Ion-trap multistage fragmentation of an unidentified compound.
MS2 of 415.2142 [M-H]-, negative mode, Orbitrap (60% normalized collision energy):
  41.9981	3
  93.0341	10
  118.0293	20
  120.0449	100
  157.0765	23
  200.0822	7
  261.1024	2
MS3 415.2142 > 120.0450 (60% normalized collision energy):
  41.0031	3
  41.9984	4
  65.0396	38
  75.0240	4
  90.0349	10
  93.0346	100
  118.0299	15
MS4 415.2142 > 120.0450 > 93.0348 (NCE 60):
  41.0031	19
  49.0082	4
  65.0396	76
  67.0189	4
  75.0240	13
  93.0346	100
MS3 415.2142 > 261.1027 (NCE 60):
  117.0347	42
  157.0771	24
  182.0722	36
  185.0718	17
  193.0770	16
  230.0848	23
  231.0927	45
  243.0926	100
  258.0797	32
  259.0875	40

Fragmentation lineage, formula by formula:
C25H27N4O2- -(C18H21N3O)-> C7H6NO- -(CHN)-> C6H5O-
C25H27N4O2- -(C8H14N2O)-> C17H13N2O-
Q: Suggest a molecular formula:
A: C25H28N4O2
Q: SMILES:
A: Cc1[nH]c(-c2ccccc2)nc1C(=O)NC1CC2(CCN(C)CC2)Oc2ccccc21
